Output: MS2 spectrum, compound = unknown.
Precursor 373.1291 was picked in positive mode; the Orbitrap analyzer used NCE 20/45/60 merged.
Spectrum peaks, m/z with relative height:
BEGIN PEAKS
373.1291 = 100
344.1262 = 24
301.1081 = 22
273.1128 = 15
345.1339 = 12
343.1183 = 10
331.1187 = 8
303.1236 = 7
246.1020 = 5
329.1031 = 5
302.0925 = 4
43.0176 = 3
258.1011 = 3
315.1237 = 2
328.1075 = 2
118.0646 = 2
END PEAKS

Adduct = [M+H]+
Neutral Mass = 372.1222
Precursor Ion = C21H17N4O3+
Fragments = 345.1339 C20H17N4O2+, 344.1262 C20H16N4O2+, 343.1183 C20H15N4O2+, 301.1081 C18H13N4O+, 273.1128 C17H13N4+
Neutral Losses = CO (carbon monoxide) to 345.1339, CH2O (formaldehyde) to 343.1183
Formula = C21H16N4O3
Rdbe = 16
Groups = ketone, aniline nitrogen, benzene ring, pyridine, furan, pyrazole
Smiles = CC(=O)c1oc2nc3c(c(C)nn3-c3ccccc3)c(-c3ccco3)c2c1N
